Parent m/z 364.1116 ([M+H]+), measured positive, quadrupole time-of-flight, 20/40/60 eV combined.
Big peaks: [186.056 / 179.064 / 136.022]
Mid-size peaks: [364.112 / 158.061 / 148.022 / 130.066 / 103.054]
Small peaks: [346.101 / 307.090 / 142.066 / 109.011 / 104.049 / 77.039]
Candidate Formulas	C20H17N3O2S (+0.5 ppm), C12H25Cl2FN3O2P (-0.6 ppm), C11H21Cl2F2N5O2 (+0.8 ppm); 108 CHNOPSFCl formulas within 10 ppm
Formula	C20H17N3O2S
Fragments	186.056 C11H8NO2+; 179.064 C9H11N2S+; 136.022 C7H6NS+
Groups	amide; benzene ring; pyridine; thiazole
Smiles	Cc1ccc2ncc(C(=O)N(C)Cc3nc4ccccc4s3)c(O)c2c1
